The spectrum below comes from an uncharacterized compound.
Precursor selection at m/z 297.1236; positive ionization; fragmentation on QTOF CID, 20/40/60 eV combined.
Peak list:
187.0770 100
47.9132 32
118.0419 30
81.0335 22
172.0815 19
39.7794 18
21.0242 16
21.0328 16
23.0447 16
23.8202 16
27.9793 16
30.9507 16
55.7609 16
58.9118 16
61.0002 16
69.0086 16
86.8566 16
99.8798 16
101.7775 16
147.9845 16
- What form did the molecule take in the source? [M+H]+
- Fragmentation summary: 187.0770 C12H11O2+, 118.0419 C8H6O+, 81.0335 C5H5O+
- Peak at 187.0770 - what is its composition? C12H11O2+
- Determine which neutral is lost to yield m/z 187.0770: C5H6N2O
- Suggest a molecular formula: C17H16N2O3
- In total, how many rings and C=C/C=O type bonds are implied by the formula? 11
- Identify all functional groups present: amide; methoxy; benzene ring; furan
- Compound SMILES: COc1ccccc1C(NC(=O)c1ccc[nH]1)c1ccco1
